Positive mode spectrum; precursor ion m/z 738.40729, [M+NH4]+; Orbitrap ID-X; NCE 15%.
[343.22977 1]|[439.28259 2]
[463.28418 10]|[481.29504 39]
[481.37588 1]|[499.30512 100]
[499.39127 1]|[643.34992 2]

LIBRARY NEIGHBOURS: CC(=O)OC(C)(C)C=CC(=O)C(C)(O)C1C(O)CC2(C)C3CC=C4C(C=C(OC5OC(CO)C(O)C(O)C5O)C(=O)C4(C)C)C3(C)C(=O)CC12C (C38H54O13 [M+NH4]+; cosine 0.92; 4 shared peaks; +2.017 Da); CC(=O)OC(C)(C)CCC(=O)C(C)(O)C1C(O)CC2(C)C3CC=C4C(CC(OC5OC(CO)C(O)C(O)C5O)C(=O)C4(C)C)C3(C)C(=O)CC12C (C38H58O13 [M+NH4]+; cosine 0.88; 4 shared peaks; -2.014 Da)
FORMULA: C38H56O13
NP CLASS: Terpenoids > Triterpenoids
NAME: Arvenin I
SMILES: CC(=O)OC(C)(C)C=CC(=O)C(C)(O)C1C(O)CC2(C)C3CC=C4C(CC(OC5OC(CO)C(O)C(O)C5O)C(=O)C4(C)C)C3(C)C(=O)CC12C
MAIN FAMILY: Cucurbitaceae
